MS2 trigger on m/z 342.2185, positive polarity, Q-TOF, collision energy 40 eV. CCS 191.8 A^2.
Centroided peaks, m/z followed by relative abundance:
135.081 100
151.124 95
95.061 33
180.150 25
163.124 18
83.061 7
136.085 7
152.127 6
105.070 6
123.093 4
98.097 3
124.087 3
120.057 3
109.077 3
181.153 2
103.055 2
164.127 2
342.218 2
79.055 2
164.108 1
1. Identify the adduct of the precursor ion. [M+H]+
2. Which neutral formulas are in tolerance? C20H27N3O2 (+2.6 ppm), C15H33FNO4P (-5.6 ppm), C15H25F2N7 (-8.0 ppm), C13H32FN5S2 (+8.5 ppm); 29 CHNOPSFCl formulas within 10 ppm
3. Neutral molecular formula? C20H27N3O2
4. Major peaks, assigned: 180.150 C10H18N3+, 163.124 C10H15N2+, 151.124 C9H15N2+, 135.081 C9H11O+, 95.061 C5H7N2+
5. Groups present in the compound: amide, methoxy, benzene ring, pyrrolidine, pyrazole
6. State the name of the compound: 1-[3,3-dimethyl-4-(1-methyl-1H-pyrazol-4-yl)pyrrolidin-1-yl]-2-(3-methoxy-4-methylphenyl)ethan-1-one
7. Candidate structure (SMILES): COc1cc(CC(=O)N2CC(c3cnn(C)c3)C(C)(C)C2)ccc1C
